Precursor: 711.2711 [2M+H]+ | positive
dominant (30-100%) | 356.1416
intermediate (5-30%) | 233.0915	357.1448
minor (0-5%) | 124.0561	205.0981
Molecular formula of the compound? C19H18FN3O3. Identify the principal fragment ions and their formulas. 233.0915 C12H13N2O3+. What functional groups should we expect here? amide; lactam; benzene ring; pyridine; aryl fluoride. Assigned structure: c1ccc(F)c(N2CC(C(=O)Nc3cnc4c(c3)COCC4)CC2=O)c1. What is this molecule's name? 1-(2-fluorophenyl)-5-oxo-N-{5H,7H,8H-pyrano[4,3-b]pyridin-3-yl}pyrrolidine-3-carboxamide. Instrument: Bruker timsTOF Pro 2. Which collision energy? 20/40/60 eV combined. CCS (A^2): 257.6.
